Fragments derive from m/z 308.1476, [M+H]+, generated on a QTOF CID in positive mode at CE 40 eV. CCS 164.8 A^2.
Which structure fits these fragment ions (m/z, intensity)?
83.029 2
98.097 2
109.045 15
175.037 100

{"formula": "C14H20F3NO3", "fragments": "175.037 C8H6F3O+", "smiles": "CC(O)CN(Cc1cccc(OC(F)(F)F)c1)C(C)CO"}
